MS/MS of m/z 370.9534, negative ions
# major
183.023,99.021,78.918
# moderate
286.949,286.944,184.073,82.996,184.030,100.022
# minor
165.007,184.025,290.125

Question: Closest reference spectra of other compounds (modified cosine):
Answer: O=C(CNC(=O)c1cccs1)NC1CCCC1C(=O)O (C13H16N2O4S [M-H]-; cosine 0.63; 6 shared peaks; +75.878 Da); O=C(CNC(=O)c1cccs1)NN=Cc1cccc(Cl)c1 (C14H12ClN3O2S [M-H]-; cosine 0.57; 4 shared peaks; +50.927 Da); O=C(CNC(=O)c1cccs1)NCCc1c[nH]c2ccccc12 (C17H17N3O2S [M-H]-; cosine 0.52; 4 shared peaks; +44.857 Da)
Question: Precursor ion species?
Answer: [M-H]-
Question: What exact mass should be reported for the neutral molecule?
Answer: 371.9602
Question: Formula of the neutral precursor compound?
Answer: C13H13BrN2O2S2
Question: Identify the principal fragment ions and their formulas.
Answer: 286.949 C9H8BrN2O2S-; 183.023 C7H7N2O2S-; 99.021 C3H3N2O2-; 82.996 C4H3S-; 78.918 Br-
Question: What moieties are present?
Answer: amide; thiophene; aryl bromide
Question: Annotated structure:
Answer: O=C(CNC(=O)c1cccs1)NCCc1ccc(Br)s1
Question: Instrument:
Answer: Bruker timsTOF Pro 2
Question: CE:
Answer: stepped 20/40/60 eV
Question: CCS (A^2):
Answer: 173.3
